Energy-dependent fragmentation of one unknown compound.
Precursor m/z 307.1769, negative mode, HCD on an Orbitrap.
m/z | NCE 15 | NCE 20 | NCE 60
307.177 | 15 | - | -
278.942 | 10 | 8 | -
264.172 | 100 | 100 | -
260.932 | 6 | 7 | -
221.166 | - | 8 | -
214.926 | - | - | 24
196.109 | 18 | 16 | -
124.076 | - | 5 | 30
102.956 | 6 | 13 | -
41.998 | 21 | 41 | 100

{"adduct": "[M-H]-", "formula": "C15H24N4O3", "smiles": "CC(C)(C)n1cc(CNC(=O)NCC2CCC2)c(=O)[nH]c1=O"}
